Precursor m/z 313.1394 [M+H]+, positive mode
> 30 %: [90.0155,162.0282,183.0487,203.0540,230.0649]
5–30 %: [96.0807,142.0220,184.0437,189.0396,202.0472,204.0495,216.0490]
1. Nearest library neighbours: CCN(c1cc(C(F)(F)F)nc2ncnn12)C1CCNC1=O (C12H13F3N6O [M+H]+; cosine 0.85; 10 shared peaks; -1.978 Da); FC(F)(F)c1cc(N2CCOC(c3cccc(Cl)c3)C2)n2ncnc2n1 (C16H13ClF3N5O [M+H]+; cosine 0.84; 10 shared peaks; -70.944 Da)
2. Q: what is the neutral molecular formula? C13H15F3N6
3. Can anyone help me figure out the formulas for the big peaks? 230.0649 C8H7F3N5+; 204.0495 C6H5F3N5+; 189.0396 C6H4F3N4+
4. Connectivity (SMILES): FC(F)(F)c1cc(N2CCN3CCCC3C2)n2ncnc2n1
5. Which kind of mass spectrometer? Bruker timsTOF Pro 2
6. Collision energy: 60 eV
